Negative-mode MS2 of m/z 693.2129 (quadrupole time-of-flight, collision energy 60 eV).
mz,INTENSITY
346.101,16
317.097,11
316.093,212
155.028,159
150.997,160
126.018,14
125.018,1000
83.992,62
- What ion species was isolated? [2M-H]-
- State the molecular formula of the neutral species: C17H18FN3O2S
- Deduced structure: O=C(NCC1(c2cccc(F)c2)CC1)Nc1nc2c(s1)COCC2
